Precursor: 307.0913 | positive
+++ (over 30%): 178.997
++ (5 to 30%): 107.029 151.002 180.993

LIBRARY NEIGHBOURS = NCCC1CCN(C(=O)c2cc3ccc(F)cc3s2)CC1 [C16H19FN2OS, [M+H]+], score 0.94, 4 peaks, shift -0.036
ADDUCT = [M+H]+
NEUTRAL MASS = 306.0838
FORMULA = C15H15FN2O2S
FRAGMENTS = 178.997 C9H4FOS+, 151.002 C8H4FS+
SMILES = NC(=O)C1CCN(C(=O)c2cc3c(F)cccc3s2)CC1
NAME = 1-(4-fluoro-1-benzothiophene-2-carbonyl)piperidine-4-carboxamide
INSTRUMENT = Bruker timsTOF Pro 2
COLLISION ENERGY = 40 eV
CCS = 168.1
